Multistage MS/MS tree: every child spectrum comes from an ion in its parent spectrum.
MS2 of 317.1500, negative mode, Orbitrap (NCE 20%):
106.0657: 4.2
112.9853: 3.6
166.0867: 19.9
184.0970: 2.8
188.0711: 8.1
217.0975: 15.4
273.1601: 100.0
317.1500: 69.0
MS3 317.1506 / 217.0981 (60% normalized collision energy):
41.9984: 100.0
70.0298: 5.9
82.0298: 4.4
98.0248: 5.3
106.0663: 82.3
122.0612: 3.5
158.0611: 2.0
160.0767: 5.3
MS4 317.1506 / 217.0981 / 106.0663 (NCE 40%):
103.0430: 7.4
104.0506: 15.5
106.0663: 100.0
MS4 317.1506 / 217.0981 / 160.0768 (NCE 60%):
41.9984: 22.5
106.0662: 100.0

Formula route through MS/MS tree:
C17H21N2O4-, minus C5H8O2 gives C12H13N2O2-, minus C5H5NO2 gives C7H8N-
C17H21N2O4-, minus C5H8O2 gives C12H13N2O2-, minus C2H3NO gives C10H10NO-
adduct	[M-H]-
formula	C17H22N2O4
smiles	Cc1ccc(NC(=O)C2CC(=O)N(CC(C)C)C2)cc1C(=O)O
